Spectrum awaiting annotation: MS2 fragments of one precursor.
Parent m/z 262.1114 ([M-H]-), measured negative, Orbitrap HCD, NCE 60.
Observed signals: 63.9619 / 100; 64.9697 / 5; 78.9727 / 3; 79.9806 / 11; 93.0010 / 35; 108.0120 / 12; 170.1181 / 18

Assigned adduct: [M-H]-. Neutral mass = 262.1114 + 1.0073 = 263.1187 Da.
Candidates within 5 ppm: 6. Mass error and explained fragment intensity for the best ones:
C14H18ClN3 -0.9 ppm, 0%
C11H21NO4S -1.7 ppm, 100%
C9H15F2N5O2 -2.7 ppm, 10%
C10H19FN3O2P -4.6 ppm, 10%
Unlike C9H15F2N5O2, C11H21NO4S can explain m/z 63.9619, namely as O2S-.
Fragment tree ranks C11H21NO4S first (-1.7 ppm, RDBE 2).
Peak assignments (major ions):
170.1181 C9H16NO2-, loss of C2H4O2S
108.0120 C2H6NO2S-, loss of C9H14O2
93.0010 C2H5O2S-, loss of C9H15NO2
79.9806 H2NO2S-, loss of C11H18O2
64.9697 HO2S-, loss of C11H19NO2
63.9619 O2S-, loss of C11H20NO2
Rough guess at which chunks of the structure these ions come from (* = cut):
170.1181 *NC(CC1CCCCC1)C(=O)O
108.0120 *NS(=O)(=O)CC
93.0010 *S(=O)(=O)CC
79.9806 *NS(*)(=O)=O
Confirmed: C1CCCCC1CC(NS(=O)(=O)CC)C(=O)O (C11H21NO4S).
